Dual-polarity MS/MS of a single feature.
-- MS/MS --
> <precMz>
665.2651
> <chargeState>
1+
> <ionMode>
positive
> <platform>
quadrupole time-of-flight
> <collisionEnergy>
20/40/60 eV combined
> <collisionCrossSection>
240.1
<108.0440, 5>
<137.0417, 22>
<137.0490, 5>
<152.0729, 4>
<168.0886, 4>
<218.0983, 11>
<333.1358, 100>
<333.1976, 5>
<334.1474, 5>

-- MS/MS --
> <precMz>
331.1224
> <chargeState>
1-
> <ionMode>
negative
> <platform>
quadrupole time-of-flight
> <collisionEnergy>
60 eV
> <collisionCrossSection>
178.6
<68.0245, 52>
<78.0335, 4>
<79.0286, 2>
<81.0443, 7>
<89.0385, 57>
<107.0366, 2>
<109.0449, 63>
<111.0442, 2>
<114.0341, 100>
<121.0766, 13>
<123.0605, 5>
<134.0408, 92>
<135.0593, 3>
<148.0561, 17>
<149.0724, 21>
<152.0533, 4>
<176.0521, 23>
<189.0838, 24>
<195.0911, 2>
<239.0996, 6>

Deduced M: 332.1289 from 665.2651 as [2M+H]+; 332.1297 from 331.1224 as [M-H]-.
Which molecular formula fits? C16H17FN4O3. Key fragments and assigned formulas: from the [2M+H]+ precursor, 333.1358 C16H18FN4O3+, 108.0440 C6H6NO+. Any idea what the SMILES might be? C1(n2ccnn2)CC(C(=O)O)CC1NC(=O)c1ccc(C)c(F)c1. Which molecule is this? (3R,4S)-3-(3-fluoro-4-methylbenzamido)-4-(1H-1,2,3-triazol-1-yl)cyclopentane-1-carboxylic acid.
